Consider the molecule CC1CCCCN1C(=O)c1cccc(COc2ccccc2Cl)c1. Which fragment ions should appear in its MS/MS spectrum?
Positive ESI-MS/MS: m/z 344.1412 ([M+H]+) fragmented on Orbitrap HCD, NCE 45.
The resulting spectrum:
abundant: m/z 118.041	119.049	217.146
less abundant: m/z 91.054	245.036
low abundance: m/z 90.046	202.122	216.138
